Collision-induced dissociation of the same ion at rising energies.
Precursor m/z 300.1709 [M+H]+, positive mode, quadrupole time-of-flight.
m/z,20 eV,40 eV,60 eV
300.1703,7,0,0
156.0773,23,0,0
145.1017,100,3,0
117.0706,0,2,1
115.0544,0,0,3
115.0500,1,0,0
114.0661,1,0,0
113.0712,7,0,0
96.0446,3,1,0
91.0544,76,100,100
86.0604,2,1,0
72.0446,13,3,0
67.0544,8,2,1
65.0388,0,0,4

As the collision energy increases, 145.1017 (C11H13+) gives way to 91.0544 (C7H7+) as the dominant ion.
Fragments: 156.0773 C6H10N3O2+; 145.1017 C11H13+; 91.0544 C7H7+
Formula: C17H21N3O2
Smiles: Cc1noc(C)c1NC(=O)NC(c1ccccc1)C1CCC1
